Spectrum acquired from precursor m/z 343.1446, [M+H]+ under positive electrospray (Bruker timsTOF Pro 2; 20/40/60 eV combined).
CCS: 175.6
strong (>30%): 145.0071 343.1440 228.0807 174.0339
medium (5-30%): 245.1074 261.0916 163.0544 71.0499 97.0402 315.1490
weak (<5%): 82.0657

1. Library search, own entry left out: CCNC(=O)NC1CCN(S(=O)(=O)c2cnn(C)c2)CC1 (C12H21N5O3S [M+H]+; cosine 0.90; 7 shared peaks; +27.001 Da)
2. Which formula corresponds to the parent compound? C14H22N4O4S
3. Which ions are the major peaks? 261.0916 C10H17N2O4S+; 245.1074 C9H17N4O2S+; 228.0807 C9H14N3O2S+; 145.0071 C4H5N2O2S+; 71.0499 C4H7O+
4. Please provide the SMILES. Cn1cc(S(=O)(=O)N2CCC(NC(=O)C3CCCO3)CC2)cn1
